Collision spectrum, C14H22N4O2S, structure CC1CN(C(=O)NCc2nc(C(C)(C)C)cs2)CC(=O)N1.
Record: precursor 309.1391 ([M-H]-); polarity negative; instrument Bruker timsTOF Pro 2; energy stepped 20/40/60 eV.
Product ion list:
113.0703 62
124.0214 41
125.0306 267
140.0542 999
195.0593 397
309.1397 566
